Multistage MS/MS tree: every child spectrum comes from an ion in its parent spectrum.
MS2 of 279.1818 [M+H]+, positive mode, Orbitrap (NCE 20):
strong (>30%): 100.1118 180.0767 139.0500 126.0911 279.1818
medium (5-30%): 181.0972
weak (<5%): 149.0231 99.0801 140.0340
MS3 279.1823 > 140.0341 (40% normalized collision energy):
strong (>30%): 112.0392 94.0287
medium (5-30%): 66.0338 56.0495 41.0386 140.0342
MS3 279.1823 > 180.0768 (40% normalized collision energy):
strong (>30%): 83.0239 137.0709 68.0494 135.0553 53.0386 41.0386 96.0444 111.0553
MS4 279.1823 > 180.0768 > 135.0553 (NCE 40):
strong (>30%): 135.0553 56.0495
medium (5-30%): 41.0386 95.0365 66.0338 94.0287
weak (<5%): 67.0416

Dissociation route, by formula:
C14H23N4O2+ -(C6H13N)-> C8H10N3O2+ -(CH3NO)-> C7H7N2O+
1. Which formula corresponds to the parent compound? C14H22N4O2
2. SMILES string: C1(c2nnc(C)o2)CC(NC(=O)N2CCCCCC2)C1
